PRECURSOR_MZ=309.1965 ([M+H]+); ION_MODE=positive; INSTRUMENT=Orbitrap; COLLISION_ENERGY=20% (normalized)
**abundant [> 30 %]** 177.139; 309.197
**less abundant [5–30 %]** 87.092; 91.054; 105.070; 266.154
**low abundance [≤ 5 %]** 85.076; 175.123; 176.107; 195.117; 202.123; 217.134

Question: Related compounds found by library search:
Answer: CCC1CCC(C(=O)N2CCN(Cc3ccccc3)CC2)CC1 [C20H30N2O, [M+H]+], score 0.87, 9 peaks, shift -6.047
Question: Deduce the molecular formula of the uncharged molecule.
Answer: C20H24N2O
Question: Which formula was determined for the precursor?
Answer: C20H25N2O+
Question: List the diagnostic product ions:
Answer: 91.054 = benzyl/tropylium
Question: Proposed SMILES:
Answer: CC(C(=O)N1CCN(Cc2ccccc2)CC1)c1ccccc1
